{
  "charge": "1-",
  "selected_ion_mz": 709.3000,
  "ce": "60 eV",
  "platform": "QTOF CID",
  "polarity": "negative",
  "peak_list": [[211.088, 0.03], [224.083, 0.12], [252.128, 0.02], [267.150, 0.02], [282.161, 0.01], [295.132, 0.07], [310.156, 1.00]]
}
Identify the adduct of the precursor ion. [2M-H]-
So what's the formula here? C19H21N3O4
Can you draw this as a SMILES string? CN(C(=O)c1ccncc1)c1ccc(CNC(=O)C(C)(C)C(=O)O)cc1
Exam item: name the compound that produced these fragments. 2,2-dimethyl-2-({[4-(N-methylpyridine-4-amido)phenyl]methyl}carbamoyl)acetic acid
